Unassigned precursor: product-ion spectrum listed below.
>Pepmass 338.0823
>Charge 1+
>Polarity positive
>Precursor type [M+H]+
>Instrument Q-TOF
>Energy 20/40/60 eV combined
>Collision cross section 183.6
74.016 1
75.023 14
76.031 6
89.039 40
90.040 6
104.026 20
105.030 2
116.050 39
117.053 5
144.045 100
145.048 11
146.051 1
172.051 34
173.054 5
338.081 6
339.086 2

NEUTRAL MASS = 337.0746
PRECURSOR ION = C15H12N7OS+
FRAGMENTS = 172.051 C9H6N3O+, 89.039 C7H5+, 76.031 C6H4+, 75.023 C6H3+
FORMULA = C15H11N7OS
RDBE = 14
GROUPS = amide; benzene ring; thiophene
SMILES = O=C(Nc1nnc(-c2cccs2)[nH]1)c1ccc(-n2ccnn2)cc1
